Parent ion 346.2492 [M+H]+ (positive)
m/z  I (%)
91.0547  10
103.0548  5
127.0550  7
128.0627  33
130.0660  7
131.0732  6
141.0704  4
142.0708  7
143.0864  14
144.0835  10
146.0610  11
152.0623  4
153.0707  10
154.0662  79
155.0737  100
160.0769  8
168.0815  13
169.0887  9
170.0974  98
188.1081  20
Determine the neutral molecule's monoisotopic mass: 345.2416
Elemental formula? C20H31N3O2
What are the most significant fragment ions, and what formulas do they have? 188.1081 C12H14NO+; 170.0974 C12H12N+; 168.0815 C12H10N+; 155.0737 C11H9N+; 154.0662 C11H8N+; 146.0610 C9H8NO+; 143.0864 C11H11+; 128.0627 C10H8+
SMILES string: COCCN1CCN(C(=O)c2cc(C)ccc2N2CCCC2)CC1C
MS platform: Bruker timsTOF Pro 2
Energy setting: 60 eV
CCS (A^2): 188.3
